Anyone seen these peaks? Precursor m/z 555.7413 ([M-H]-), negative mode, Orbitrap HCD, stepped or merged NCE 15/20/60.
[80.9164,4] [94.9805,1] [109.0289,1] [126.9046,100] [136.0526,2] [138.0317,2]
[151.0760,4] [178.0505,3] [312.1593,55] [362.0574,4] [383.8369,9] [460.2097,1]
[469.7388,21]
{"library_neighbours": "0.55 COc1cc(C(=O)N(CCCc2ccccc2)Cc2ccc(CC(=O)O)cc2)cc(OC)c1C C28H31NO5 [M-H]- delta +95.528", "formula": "C9H6I3NO3", "diagnostic_ions": "126.9046 = iodide", "groups": "carboxylic acid, amide, benzene ring", "smiles": "CC(=O)Nc1c(I)cc(I)c(C(=O)O)c1I", "name": "Acetrizoic acid"}
